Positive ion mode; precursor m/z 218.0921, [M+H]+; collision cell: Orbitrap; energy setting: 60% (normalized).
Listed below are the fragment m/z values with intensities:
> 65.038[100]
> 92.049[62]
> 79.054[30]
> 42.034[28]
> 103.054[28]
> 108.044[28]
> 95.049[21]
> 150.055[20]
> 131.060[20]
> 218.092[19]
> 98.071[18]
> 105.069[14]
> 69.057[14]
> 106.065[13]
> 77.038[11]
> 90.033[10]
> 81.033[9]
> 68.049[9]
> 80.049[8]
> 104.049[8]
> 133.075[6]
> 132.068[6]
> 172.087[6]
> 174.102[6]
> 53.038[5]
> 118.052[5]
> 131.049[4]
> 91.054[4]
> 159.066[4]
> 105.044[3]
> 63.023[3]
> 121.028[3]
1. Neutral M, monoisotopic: 217.0851
2. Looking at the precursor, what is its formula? C11H12N3O2+
3. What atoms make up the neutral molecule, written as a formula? C11H11N3O2
4. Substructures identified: carboxylic acid; benzene ring
5. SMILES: Cc1nc(C)n(-c2ccc(C(=O)O)cc2)n1
